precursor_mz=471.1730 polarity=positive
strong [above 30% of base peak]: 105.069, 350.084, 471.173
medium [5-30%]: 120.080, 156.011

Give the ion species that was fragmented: [M+H]+. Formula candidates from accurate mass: C26H28F2N2S2 (-1.0 ppm), C20H22N8O6 (-1.1 ppm), C28H26N2O3S (-1.5 ppm), C20H34Cl2FN2O3P (-2.3 ppm), C20H33ClF2N2O2S2 (+3.7 ppm); 156 CHNOPSFCl formulas within 5 ppm. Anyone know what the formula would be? C28H26N2O3S. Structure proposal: O=C(Nc1ccc(S(=O)(=O)NCCc2ccccc2)cc1)C(c1ccccc1)c1ccccc1. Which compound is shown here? 2,2-diphenyl-N-(4-{[(2-phenylethyl)amino]sulfonyl}phenyl)acetamide. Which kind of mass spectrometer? Orbitrap ID-X. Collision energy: NCE 20%.
